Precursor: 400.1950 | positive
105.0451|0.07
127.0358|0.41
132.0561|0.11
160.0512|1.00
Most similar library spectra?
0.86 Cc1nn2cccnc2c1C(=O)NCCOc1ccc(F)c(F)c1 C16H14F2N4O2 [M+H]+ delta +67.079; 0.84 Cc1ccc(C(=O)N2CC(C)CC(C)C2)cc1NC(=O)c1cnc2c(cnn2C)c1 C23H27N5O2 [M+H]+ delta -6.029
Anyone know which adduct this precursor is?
[M+H]+
Composition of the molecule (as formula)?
C21H23F2N5O
Enter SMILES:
CCC(c1ccc(F)cc1F)N1CCN(C(=O)c2cnn3ccc(C)nc23)CC1
Which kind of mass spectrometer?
Bruker timsTOF Pro 2
Which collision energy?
60 eV
Collision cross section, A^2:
197.5
